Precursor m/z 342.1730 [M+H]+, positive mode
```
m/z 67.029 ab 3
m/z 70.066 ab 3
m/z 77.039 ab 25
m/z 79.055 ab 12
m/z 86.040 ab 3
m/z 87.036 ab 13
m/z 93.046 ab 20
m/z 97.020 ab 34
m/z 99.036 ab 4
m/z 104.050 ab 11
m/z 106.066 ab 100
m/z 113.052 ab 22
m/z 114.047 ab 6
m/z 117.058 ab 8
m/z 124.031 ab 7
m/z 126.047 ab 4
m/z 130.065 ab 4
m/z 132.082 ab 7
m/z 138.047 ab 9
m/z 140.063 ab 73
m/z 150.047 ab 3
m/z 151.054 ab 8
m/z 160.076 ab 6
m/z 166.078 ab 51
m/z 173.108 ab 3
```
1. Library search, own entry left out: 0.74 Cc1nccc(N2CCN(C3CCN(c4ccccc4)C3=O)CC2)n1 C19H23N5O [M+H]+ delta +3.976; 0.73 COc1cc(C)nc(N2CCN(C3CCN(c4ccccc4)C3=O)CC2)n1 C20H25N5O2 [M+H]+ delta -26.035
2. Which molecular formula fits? C18H20FN5O
3. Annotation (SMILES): O=C1C(N2CCN(c3cc(F)ncn3)CC2)CCN1c1ccccc1
4. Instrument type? Bruker timsTOF Pro 2
5. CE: 60 eV
6. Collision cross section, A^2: 185.7
